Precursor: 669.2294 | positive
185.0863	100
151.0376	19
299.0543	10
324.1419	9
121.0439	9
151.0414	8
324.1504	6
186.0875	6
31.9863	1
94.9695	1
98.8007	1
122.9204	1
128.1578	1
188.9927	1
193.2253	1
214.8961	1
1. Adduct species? [2M+H]+
2. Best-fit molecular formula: C15H18N4O3S
3. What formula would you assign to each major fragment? 185.0863 C7H13N4S+
4. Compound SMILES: COc1cccc(C(=O)N2CCN(c3nnc(C)s3)CC2)c1O
5. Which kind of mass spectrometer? Bruker timsTOF Pro 2
6. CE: 60 eV
7. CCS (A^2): 241.3
